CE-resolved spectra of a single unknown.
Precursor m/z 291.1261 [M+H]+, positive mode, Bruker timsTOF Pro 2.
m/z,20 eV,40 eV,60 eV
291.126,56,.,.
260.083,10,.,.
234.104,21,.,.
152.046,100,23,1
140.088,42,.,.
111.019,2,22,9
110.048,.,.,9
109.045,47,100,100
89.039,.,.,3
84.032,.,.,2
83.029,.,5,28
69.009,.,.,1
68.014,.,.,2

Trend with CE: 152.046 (C6H6N3O2+) dominant early, 109.045 (C7H6F+) dominant late.
1. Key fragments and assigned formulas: 152.046 C6H6N3O2+; 140.088 C8H11FN+; 109.045 C7H6F+
2. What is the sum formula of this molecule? C14H15FN4O2
3. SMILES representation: c1ccc(F)cc1CN(C)C(=O)Nc1cc(OC)ncn1
